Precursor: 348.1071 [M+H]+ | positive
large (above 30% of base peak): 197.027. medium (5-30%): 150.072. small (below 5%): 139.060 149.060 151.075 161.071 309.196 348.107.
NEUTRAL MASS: 347.1003
FORMULA: C15H19F2NO4S
SMILES: O=S(=O)(c1ccc2c(c1)CCCO2)N1CCOCC1CC(F)F
INSTRUMENT: Orbitrap ID-X
COLLISION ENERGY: NCE 20
